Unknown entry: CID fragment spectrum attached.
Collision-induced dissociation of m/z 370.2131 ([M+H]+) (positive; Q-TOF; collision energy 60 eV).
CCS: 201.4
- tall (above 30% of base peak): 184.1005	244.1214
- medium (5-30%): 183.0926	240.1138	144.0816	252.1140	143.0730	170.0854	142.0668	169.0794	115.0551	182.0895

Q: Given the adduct [M+H]+, what is the neutral mass? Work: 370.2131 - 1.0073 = 369.2058 Da.
Elemental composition C21H27N3O3 (+1.6 ppm, RDBE 10), picked from 45 formulas within 10 ppm.
Fragment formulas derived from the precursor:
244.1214 C14H16N2O2+, loss of C7H12NO
240.1138 C14H14N3O+, loss of C7H14O2
184.1005 C12H12N2+, loss of C9H16NO3
183.0926 C12H11N2+, loss of C9H17NO3
144.0816 C10H10N+, loss of C11H18N2O3
Substructure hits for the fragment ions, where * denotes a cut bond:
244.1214 *c1ccc(-n2nc(C)c(CCC(=O)O)c2C)cc1
184.1005 *Cc1c(C)nn(-c2ccc(*)cc2)c1C
183.0926 *Cc1c(C)nn(-c2ccc(*)cc2)c1C
In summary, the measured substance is CCCN(C(=O)c1ccc(-n2nc(C)c(CCC(=O)O)c2C)cc1)C1CC1, of composition C21H27N3O3.
